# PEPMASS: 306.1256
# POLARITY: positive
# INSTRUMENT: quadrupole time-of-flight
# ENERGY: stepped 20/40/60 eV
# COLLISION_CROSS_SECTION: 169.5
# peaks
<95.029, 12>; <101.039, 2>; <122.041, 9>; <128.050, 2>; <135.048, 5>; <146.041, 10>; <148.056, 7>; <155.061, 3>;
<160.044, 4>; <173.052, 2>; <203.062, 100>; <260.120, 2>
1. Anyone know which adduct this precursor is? [M+H]+
2. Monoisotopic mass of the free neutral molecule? 305.1176
3. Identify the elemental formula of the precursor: C15H17FN3O3+
4. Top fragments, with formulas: 203.062 C11H8FN2O+; 160.044 C9H5FN2+; 146.041 C9H5FN+; 95.029 C6H4F+
5. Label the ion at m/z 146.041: C9H5FN+
6. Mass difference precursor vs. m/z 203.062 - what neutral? C4H9NO2
7. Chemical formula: C15H16FN3O3
8. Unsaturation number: 9
9. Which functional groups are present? carboxylic acid, amide, benzene ring, pyrazole, aryl fluoride
10. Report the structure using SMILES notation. Cc1cn(-c2ccc(F)cc2)nc1C(=O)N(C)C(C)C(=O)O
